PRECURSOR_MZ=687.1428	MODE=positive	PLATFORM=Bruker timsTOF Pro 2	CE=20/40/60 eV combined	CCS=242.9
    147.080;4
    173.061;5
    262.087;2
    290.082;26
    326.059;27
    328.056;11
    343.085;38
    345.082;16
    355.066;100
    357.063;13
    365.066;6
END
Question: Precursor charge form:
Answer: [2M+Na]+
Question: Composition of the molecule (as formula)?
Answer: C15H16N4OS2
Question: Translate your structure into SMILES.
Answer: Cc1cc(CSc2nc(N)c3c4c(sc3n2)CCCC4)no1
